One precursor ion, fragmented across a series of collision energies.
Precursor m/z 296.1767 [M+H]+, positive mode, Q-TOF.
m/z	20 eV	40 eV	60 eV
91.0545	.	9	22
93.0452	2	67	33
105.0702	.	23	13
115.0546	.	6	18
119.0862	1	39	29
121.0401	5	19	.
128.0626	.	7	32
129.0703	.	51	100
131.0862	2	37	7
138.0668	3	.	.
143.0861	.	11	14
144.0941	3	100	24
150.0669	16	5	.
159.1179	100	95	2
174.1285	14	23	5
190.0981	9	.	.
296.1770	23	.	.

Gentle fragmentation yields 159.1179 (C12H15+) as the main ion, while stronger fragmentation makes 129.0703 (C10H9+) the main ion.
fragments	174.1285 C12H16N+, 159.1179 C12H15+, 150.0669 C7H8N3O+, 144.0941 C11H12+, 143.0861 C11H11+, 131.0862 C10H11+, 129.0703 C10H9+, 128.0626 C10H8+
formula	C18H21N3O
name	2-[2-(3,4-dimethylphenyl)pyrrolidine-1-carbonyl]-3-methylpyrazine
smiles	Cc1ccc(C2CCCN2C(=O)c2nccnc2C)cc1C
